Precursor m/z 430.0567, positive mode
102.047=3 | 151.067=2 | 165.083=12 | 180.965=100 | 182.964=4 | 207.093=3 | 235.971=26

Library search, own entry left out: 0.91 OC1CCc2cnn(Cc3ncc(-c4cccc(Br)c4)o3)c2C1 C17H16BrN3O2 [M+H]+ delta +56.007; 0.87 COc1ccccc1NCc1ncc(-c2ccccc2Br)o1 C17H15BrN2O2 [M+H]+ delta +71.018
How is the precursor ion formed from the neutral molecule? [M+H]+
Predicted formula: C20H17BrFN3O2
Which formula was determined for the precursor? C20H18BrFN3O2+
Proposed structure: CN1C(=O)CCN(Cc2ncc(-c3ccccc3Br)o2)c2ccc(F)cc21
Instrument: Bruker timsTOF Pro 2
Which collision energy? 40 eV
CCS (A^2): 191.0
